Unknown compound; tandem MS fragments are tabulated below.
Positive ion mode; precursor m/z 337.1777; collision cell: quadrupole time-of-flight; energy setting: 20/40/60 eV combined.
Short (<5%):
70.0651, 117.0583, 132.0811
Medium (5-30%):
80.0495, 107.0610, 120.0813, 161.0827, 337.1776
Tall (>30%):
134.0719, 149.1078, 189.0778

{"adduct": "[M+H]+", "neutral_mass": "336.1699", "precursor_ion": "C18H21N6O+", "fragments": "189.0778 C9H9N4O+; 149.1078 C9H13N2+; 80.0495 C5H6N+", "diagnostic_ions": "70.0651 = pyrrolinium (proline/pyrrolidine immonium)", "formula": "C18H20N6O", "rdbe": "12", "groups": "amide, pyridine, pyrrolidine, pyrimidine", "smiles": "Cc1cc(C)n2nc(CC(=O)N3CCCC3c3ccccn3)nc2n1"}
